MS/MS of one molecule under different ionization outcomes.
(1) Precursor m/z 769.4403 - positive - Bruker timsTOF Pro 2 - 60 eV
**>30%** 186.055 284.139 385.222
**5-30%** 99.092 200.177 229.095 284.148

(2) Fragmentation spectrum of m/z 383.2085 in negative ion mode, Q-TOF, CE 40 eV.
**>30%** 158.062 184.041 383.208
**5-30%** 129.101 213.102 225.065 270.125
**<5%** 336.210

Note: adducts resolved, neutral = 384.2165 from 769.4403 as [2M+H]+; 384.2158 from 383.2085 as [M-H]-.
Which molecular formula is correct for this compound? C21H28N4O3
Assign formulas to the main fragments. from the [2M+H]+ precursor, 385.222 C21H29N4O3+; 284.139 C16H18N3O2+; 200.177 C10H22N3O+; 186.055 C11H8NO2+; 99.092 C5H11N2+
Propose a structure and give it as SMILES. CCC(C)NC(=O)CN1CCN(C(=O)c2c(O)nc3ccccc3c2C)CC1
So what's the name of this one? N-(butan-2-yl)-2-[4-(2-hydroxy-4-methylquinoline-3-carbonyl)piperazin-1-yl]acetamide
